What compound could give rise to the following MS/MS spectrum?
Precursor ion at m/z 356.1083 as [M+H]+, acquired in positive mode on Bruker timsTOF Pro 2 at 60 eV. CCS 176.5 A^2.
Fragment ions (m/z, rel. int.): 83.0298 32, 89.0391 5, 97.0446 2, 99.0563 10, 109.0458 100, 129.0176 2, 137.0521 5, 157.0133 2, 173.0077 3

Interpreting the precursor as [M+H]+ gives M = 356.1083 - 1.0073, i.e. 355.1010 Da.
Mass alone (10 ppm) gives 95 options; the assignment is C15H18FN3O4S, error +2.3 ppm, RDBE 8.
Here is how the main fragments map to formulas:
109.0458 C7H6F+, loss of C8H13N3O4S; fluorobenzyl
99.0563 C4H7N2O+, loss of C11H12FNO3S
89.0391 C7H5+, loss of C8H14FN3O4S
Match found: C15H18FN3O4S / Cc1cccc(F)c1S(=O)(=O)N1CC(O)C(Oc2cnn(C)c2)C1
